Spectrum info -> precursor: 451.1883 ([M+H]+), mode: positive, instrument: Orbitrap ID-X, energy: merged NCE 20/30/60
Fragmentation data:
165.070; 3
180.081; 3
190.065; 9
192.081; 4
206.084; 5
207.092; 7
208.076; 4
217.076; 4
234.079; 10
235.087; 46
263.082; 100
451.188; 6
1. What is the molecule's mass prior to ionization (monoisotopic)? 450.1804
2. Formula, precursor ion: C26H23N6O2+
3. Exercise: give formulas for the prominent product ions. 263.082 C16H11N2O2+; 235.087 C15H11N2O+; 217.076 C15H9N2+; 207.092 C14H11N2+; 206.084 C14H10N2+
4. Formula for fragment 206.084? C14H10N2+
5. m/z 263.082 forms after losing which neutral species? C10H12N4
6. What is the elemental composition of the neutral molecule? C26H22N6O2
7. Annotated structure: c1(C#N)cccnc1N1CCN(C(=O)c2cccc(Cc3n[nH]c(=O)c4ccccc34)c2)CC1
